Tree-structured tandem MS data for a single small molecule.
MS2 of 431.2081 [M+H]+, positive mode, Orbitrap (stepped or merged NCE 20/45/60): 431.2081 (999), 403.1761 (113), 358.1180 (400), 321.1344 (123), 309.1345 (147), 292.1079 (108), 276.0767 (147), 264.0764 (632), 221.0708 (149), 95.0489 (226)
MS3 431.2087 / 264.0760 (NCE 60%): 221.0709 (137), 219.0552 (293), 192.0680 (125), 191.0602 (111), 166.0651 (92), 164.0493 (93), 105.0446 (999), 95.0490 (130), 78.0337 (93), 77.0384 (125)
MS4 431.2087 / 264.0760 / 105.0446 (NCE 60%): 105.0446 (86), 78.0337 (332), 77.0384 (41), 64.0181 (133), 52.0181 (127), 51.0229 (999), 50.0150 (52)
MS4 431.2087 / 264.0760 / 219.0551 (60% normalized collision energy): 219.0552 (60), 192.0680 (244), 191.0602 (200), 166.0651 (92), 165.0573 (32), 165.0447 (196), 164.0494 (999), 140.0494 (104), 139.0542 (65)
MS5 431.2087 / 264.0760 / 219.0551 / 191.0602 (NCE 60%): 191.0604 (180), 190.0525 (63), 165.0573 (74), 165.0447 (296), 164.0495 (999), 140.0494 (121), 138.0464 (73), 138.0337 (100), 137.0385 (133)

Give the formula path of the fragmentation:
C25H27N4O3+, minus C10H17NO gives C15H10N3O2+, minus CH3NO gives C14H7N2O+, minus CO gives C13H7N2+
Give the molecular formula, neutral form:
C25H26N4O3
What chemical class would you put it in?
Organoheterocyclic compounds > Diazanaphthalenes > Benzodiazines
Candidate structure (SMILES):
CCN(CC)c1nc2cc(C(=O)NCc3ccc(C)o3)ccc2c(=O)n1-c1ccccc1
